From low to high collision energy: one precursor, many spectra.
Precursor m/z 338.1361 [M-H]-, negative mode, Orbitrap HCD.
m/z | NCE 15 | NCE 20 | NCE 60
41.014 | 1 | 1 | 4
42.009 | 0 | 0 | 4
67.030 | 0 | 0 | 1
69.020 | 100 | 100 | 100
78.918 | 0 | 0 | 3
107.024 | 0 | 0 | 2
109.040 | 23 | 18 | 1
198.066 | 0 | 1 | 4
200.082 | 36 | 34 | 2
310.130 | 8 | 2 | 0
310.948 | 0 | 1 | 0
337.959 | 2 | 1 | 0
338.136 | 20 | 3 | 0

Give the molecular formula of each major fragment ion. 109.040 C5H5N2O-, 69.020 CHN4-. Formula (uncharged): C16H17N7O2. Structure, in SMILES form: Cn1ccnc1C(=O)c1cccc(NC(=O)CCCn2cnnn2)c1.
